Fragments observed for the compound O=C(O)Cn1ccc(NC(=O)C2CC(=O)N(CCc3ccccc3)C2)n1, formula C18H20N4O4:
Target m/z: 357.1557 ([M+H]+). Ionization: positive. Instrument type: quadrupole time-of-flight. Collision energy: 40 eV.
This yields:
Minor (≤ 5 %)	77.0389 [C6H5+]	79.0551 [C6H7+]	103.0548 [C8H7+]	117.0706 [C9H9+]	122.0722 [C6H8N3+]	150.0676 [C7H8N3O+]
Moderate (5–30 %)	96.0561 [C4H6N3+]	142.0625 [C5H8N3O2+]	196.0729 [C8H10N3O3+]	224.0673 [C9H10N3O4+]
Major (> 30 %)	105.0704 [C8H9+]	134.0974 [C9H12N+]	178.0620 [C8H8N3O2+]
CCS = 182.2
